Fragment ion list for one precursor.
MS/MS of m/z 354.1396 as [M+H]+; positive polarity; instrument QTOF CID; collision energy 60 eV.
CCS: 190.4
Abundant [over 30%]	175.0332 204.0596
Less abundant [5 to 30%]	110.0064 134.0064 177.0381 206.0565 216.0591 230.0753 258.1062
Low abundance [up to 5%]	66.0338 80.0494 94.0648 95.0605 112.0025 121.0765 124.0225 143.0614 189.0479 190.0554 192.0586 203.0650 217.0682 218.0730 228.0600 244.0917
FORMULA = C18H19N5OS
SMILES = s1cccc1-c1nc(C)cc(N2CCC(Oc3cnccn3)CC2)n1
